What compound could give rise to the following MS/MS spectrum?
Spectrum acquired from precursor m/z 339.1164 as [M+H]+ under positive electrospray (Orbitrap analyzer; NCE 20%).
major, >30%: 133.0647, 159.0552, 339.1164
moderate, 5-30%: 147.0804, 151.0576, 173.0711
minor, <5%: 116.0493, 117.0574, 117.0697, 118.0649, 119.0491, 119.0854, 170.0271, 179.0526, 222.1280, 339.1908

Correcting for [M+H]+, the parent compound comes out at 339.1164 - 1.0073 = 338.1091 Da.
Formula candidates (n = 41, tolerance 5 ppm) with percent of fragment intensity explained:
C19H18N2O2S +0.7 ppm, 100%
C11H14N8O5 +1.2 ppm, 97%
C16H19FN2O3S -2.7 ppm, 100%
C16H16F2N2O4 +3.9 ppm, 94%
Coverage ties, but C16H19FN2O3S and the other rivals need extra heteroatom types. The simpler C19H18N2O2S is right (+0.7 ppm; RDBE 12).
Formulas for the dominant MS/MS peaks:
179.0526 C10H11OS+, loss of C9H8N2O
159.0552 C9H7N2O+, loss of C10H12OS
151.0576 C9H11S+, loss of C10H8N2O2
147.0804 C10H11O+, loss of C9H8N2OS
133.0647 C9H9O+, loss of C10H10N2OS
119.0491 C8H7O+, loss of C11H12N2OS
Fragment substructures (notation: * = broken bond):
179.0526 *SCC(=O)c1cc(C)ccc1C
159.0552 *c1nnc(-c2ccccc2C)o1
147.0804 *CC(=O)c1cc(C)ccc1C
133.0647 *C(=O)c1cc(C)ccc1C
Match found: C19H18N2O2S / Cc1ccc(C)c(C(=O)CSc2nnc(-c3ccccc3C)o2)c1
